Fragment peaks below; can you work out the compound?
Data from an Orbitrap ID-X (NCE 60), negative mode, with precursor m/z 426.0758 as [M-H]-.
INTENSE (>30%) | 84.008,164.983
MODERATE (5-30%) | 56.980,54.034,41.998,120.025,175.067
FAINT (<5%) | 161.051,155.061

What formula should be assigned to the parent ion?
C21H17FN3O2S2-
Determine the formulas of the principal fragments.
84.008 C3H2NO2-, 41.998 CNO-
Calculated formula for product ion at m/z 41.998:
CNO-
What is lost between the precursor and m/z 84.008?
C18H15FN2S2
Motif-indicating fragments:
41.998 = cyanate
Molecular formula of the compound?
C21H18FN3O2S2
How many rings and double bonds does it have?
14
Detected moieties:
amide, alcohol, benzene ring, thiophene, pyrazole, aryl fluoride
Identify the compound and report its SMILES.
Cn1nc(-c2ccc(F)cc2)cc1C(=O)NCC(O)c1ccc(-c2cccs2)s1
Identify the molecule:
N-(2-{[2,2'-bithiophene]-5-yl}-2-hydroxyethyl)-3-(4-fluorophenyl)-1-methyl-1H-pyrazole-5-carboxamide
